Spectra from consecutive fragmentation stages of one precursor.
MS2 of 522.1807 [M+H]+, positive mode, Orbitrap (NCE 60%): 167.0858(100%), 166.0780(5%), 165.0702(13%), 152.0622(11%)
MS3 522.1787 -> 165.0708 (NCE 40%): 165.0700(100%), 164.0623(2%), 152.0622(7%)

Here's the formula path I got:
C28H29ClN3O5+ -(C15H20ClN3O5)-> C13H9+
Formula	C28H28ClN3O5
Smiles	O=C(COCC(=O)N1CCN(C(c2ccccc2)c2ccccc2)CC1)Nc1ccc(Cl)cc1C(=O)O
